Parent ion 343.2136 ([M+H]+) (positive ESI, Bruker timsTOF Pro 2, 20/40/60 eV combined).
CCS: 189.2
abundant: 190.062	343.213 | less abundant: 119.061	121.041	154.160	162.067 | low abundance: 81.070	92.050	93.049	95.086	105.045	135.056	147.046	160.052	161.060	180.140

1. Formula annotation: C19H26N4O2
2. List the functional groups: urea, piperidine, furan, pyrazole
3. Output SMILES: O=C(Nc1cc(-c2ccco2)nn1C)N1CCCC2(CCCCC2)C1
4. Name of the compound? N-[3-(furan-2-yl)-1-methyl-1H-pyrazol-5-yl]-2-azaspiro[5.5]undecane-2-carboxamide
